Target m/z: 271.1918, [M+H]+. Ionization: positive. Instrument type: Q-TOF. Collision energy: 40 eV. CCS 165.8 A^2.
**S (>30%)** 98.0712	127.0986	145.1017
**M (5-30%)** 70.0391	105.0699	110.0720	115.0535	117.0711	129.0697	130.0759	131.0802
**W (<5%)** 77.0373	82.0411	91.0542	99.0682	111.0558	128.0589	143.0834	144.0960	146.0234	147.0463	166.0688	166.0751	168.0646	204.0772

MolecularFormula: C16H22N4
Any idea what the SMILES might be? CCn1cnnc1CNC1c2cc(C)ccc2CC1C
